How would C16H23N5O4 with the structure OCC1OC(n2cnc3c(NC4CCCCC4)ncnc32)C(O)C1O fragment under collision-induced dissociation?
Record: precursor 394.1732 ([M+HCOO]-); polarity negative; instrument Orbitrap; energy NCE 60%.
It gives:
peak_mz & I & Ion \\
216.1249 & 100 & C11H14N5- \\
44.9977 & 47 &  \\
133.0388 & 7 & C5H3N5- \\
